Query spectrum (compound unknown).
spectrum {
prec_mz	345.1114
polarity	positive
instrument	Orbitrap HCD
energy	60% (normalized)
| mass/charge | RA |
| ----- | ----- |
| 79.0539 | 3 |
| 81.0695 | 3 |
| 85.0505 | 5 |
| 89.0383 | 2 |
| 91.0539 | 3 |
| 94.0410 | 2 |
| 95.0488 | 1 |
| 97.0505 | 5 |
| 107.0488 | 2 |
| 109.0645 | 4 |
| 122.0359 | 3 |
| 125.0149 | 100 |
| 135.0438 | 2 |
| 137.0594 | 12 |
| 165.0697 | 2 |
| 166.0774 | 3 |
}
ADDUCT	[M+H]+
FORMULA	C17H17ClN4O2
SMILES	COc1cccc(CNc2ncn[nH]2)c1OCc1ccc(Cl)cc1
NAME	N-{2-[(4-chlorobenzyl)oxy]-3-methoxybenzyl}-4H-1,2,4-triazol-3-amine
